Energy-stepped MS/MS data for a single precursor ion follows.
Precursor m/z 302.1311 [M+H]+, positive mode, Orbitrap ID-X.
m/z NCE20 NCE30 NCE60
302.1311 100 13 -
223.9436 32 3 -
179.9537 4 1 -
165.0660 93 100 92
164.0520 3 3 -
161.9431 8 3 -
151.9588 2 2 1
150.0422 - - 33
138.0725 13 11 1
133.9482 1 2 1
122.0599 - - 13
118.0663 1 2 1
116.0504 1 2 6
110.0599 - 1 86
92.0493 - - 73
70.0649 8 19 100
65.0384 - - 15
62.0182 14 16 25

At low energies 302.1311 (C13H18F2N3O3+) dominates the spectrum; 70.0649 (C4H8N+) does so at high energies.
- Annotated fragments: 165.0660 C8H9N2O2+, 150.0422 C7H6N2O2+, 138.0725 C5H10F2NO+, 122.0599 C7H8NO+, 110.0599 C6H8NO+, 92.0493 C6H6N+, 70.0649 C4H8N+
- Determine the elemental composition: C13H17F2N3O3
- Propose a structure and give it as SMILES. c1(OC)ccc(C)nc1NC(=O)N1CCC(OC(F)F)C1
- Exam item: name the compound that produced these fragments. (3R)-3-(difluoromethoxy)-N-(3-methoxy-6-methylpyridin-2-yl)pyrrolidine-1-carboxamide
